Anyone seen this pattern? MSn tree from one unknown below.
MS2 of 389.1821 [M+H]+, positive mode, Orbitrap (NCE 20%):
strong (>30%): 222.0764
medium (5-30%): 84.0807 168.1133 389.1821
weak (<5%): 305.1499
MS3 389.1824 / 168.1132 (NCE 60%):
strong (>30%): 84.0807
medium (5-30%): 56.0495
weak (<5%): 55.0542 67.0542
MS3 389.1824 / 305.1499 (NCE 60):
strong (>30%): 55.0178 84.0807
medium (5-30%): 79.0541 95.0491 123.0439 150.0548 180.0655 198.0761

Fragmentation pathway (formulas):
C19H25N4O5+, minus C11H11NO4 gives C8H14N3O+
C19H25N4O5+, minus C3H4N2O gives C16H21N2O4+
FORMULA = C19H24N4O5
SMILES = Cc1noc(C2CCCCN2C(=O)CCN2C(=O)C3C4CCC(O4)C3C2=O)n1
